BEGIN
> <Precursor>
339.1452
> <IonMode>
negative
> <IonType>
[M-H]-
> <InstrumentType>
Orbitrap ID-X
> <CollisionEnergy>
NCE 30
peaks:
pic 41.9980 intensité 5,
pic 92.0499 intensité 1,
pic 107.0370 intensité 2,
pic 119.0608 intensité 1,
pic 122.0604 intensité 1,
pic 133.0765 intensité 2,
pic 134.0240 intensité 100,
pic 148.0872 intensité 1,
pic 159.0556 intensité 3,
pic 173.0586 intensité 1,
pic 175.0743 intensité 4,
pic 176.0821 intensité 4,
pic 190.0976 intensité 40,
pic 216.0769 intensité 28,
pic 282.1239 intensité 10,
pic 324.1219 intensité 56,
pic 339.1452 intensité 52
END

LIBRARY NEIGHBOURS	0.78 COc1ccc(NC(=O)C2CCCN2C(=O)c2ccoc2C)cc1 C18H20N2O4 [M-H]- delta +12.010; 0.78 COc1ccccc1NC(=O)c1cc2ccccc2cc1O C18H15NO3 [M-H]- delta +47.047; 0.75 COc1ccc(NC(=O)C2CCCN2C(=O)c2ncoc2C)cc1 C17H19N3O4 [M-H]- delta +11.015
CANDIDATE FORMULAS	C17H24O7 (+0.8 ppm), C14H25FO8 (-2.6 ppm), C18H20N4O3 (-3.1 ppm), C14H16N10O (+4.8 ppm), C18H25FO3S (+4.8 ppm); 26 CHNOPSFCl formulas within 5 ppm
FORMULA	C18H20N4O3
PRECURSOR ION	C18H19N4O3-
FRAGMENTS	324.1219 C17H16N4O3-; 190.0976 C10H12N3O-; 134.0240 C7H4NO2-
NEUTRAL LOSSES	CH3 (a methyl radical) to 324.1219
SMILES	COc1ccc(NC(=O)Cn2c(C)cc(-c3nnc(C)o3)c2C)cc1
